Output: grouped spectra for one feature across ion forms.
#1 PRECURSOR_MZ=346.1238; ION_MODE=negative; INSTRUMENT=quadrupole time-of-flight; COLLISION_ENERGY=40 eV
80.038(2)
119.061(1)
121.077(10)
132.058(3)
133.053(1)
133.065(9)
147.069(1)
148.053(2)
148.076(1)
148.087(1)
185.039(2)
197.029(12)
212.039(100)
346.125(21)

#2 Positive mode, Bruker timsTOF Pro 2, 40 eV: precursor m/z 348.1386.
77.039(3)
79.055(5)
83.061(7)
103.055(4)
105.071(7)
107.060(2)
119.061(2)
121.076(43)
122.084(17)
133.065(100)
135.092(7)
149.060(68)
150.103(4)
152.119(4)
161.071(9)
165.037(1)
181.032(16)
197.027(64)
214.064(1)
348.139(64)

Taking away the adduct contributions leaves 347.1311 from 346.1238 as [M-H]-, 347.1313 from 348.1386 as [M+H]+.
1. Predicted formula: C17H21N3O3S
2. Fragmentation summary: from the [M-H]- precursor, 212.039 C9H10NO3S-; 197.029 C9H9O3S-; 133.065 C9H9O-; 121.077 C7H9N2-
3. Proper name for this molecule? N-({5H,6H,7H,8H-imidazo[1,2-a]pyridin-7-yl}methyl)-2-methyl-2,3-dihydro-1-benzofuran-5-sulfonamide
4. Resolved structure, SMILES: CC1Cc2cc(S(=O)(=O)NCC3CCn4ccnc4C3)ccc2O1
